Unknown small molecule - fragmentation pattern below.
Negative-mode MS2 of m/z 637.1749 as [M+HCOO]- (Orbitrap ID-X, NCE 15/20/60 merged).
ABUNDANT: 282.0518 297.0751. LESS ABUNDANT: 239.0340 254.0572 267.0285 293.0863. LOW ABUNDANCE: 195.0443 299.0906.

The [M+HCOO]- assignment implies a neutral mass of 637.1749 - 44.9982 = 592.1767 Da.
5 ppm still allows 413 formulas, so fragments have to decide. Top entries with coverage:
C32H32O9S 0.0 ppm, 100%
C24H28N6O12 +0.3 ppm, 100%
C30H34F2O6S2 +0.4 ppm, 100%
C28H32O14 -4.2 ppm, 100%
Result: C28H32O14 (-4.2 ppm, RDBE 13). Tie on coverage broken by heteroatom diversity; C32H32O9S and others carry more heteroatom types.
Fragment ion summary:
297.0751 C17H13O5-, loss of C12H20O11
293.0863 C11H17O9-, loss of C18H16O7
282.0518 C16H10O5-, loss of C13H23O11
254.0572 C15H10O4-, loss of C14H23O12
Observed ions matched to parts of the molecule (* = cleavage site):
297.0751 *Oc1cc2occ(-c3ccc(OC)cc3)c(=O)c2cc1OC
293.0863 *C1OC(COC2OCC(O)(CO)C2O)C(O)C(O)C1O
The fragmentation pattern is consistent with O(c1cc2occ(-c3ccc(OC)cc3)c(=O)c2cc1OC)C1OC(COC2OCC(O)(CO)C2O)C(O)C(O)C1O, formula C28H32O14.
